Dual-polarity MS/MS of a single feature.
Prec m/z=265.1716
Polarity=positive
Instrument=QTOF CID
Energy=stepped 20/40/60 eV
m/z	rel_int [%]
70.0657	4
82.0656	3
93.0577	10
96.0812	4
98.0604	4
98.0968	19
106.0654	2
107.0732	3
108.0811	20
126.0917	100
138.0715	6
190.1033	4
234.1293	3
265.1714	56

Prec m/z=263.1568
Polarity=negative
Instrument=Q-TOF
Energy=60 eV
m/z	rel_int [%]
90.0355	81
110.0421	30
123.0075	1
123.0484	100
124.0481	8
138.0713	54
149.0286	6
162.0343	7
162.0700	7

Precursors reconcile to 264.1643 from 265.1716 as [M+H]+, 264.1641 from 263.1568 as [M-H]-.
What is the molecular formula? C15H21FN2O. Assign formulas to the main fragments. from the [M-H]- precursor, 162.0700 C10H9FN-, 149.0286 C8H4FNO-, 138.0713 C8H9FN-, 123.0484 C7H6FN-, 110.0421 C6H5FN-. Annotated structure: CCc1cc(NC(=O)C2CCN(C)CC2)ccc1F.
